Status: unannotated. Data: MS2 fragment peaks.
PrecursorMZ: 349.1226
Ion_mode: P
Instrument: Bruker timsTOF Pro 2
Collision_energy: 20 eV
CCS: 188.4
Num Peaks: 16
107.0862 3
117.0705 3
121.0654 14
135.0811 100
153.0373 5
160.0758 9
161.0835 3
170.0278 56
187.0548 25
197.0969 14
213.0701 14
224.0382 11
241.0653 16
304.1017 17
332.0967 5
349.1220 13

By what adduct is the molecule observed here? [M+H]+
Assigned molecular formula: C17H20N2O4S
What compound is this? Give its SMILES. Cc1cccc(OC(C)C(=O)NCc2cccc(S(N)(=O)=O)c2)c1
